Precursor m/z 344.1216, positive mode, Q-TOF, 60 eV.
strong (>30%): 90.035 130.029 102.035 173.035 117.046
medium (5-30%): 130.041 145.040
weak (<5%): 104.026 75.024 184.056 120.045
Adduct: [M+H]+
Candidate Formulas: C11H26N3O3PS2 (-2.9 ppm), C18H15F2N3O2 (+3.2 ppm), C13H15F6N3O (+7.0 ppm), C10H17N9O3S (-9.3 ppm), C10H23ClN5O4P (-9.6 ppm); 71 CHNOPSFCl formulas within 10 ppm
Formula: C18H15F2N3O2
Fragments: 173.035 C9H5N2O2+
Smiles: CC(C)c1noc(-c2ccccc2C(=O)Nc2ccc(F)cc2F)n1
